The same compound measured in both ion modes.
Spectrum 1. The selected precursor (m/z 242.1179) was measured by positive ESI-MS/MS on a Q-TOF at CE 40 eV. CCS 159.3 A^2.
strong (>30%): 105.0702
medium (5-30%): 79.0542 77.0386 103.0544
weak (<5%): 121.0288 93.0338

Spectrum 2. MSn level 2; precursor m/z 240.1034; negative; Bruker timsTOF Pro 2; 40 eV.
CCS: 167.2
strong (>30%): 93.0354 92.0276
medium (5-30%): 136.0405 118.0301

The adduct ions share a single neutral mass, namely 241.1106 from 242.1179 as [M+H]+; 241.1107 from 240.1034 as [M-H]-.
What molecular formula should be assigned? C15H15NO2
Note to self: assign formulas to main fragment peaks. from the [M+H]+ precursor, 121.0288 C7H5O2+; 105.0702 C8H9+; 103.0544 C8H7+; 79.0542 C6H7+; 77.0386 C6H5+
Name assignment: 3-hydroxy-N-[(4-methylphenyl)methyl]benzamide
Give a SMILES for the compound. Cc1ccc(CNC(=O)c2cccc(O)c2)cc1
